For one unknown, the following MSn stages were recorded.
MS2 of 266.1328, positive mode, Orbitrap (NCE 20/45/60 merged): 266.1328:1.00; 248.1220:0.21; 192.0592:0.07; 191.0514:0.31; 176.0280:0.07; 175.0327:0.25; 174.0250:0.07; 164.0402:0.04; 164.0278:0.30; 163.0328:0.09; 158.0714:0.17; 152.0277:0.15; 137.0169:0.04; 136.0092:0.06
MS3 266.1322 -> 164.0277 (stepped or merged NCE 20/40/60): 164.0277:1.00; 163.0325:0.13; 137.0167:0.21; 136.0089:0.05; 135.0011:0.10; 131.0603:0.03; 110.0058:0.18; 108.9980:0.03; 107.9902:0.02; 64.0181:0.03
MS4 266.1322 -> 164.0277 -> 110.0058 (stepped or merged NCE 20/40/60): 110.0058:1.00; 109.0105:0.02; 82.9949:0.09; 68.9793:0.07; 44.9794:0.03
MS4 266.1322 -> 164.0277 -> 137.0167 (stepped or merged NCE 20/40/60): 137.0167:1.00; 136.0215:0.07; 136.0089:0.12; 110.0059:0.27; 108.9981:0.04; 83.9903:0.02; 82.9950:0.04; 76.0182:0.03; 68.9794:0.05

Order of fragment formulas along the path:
C13H20N3OS+ -(C6H14O)-> C7H6N3S+ -(C2H2N2)-> C5H4NS+
C13H20N3OS+ -(C6H14O)-> C7H6N3S+ -(CHN)-> C6H5N2S+
What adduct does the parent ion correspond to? [M+H]+. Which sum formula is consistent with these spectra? C13H19N3OS. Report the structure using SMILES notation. CC(C)(C)CC(O)CNc1ncnc2ccsc12.
